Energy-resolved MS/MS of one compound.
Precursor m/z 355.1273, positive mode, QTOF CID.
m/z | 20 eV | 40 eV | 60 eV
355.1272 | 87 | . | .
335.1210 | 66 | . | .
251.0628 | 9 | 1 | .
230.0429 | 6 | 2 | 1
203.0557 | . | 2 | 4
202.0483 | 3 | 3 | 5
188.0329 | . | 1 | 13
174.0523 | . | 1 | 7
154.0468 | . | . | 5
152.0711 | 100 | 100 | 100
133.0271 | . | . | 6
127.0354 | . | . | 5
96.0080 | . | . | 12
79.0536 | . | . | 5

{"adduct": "[M+H]+", "fragments": "335.1210 C17H17F2N2O3+, 188.0329 C8H5F3NO+, 152.0711 C8H10NO2+, 96.0080 C4H2NO2+", "formula": "C17H17F3N2O3", "smiles": "CC(C)(C)c1cc(C(=O)N2CCOc3ccc(C(F)(F)F)cc32)no1"}
